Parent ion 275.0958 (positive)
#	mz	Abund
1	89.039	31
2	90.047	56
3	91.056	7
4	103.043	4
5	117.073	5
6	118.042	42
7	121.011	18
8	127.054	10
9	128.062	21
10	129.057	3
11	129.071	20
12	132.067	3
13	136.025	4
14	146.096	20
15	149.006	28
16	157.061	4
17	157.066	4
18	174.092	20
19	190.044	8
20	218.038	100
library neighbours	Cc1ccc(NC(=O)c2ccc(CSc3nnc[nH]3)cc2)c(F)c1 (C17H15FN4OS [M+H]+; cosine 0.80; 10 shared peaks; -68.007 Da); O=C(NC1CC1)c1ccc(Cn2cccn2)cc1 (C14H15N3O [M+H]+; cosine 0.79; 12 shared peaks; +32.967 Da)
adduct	[M+H]+
candidate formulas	C12H16ClFN2O2 (+0.3 ppm), C13H14N4OS (-1.1 ppm), C14H20Cl2O (-2.2 ppm), C12H18O5S (+3.8 ppm), C13H11FN4O2 (+7.0 ppm); 31 CHNOPSFCl formulas within 10 ppm
formula	C13H14N4OS
precursor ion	C13H15N4OS+
smiles	[nH]1cnnc1SCc1ccc(C(=O)NC2CC2)cc1
instrument	Bruker timsTOF Pro 2
collision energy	stepped 20/40/60 eV
ccs	166.9
